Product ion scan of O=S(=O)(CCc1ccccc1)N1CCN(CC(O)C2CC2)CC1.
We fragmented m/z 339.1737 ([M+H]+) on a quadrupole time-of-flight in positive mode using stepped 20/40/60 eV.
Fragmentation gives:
5-30%: [82.0651 95.0730 96.0804 97.0777 99.0920 105.0701 107.0732 108.0804 110.0966 151.1231]
>30%: [321.1634 339.1740]
Ion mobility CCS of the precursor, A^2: 182.3
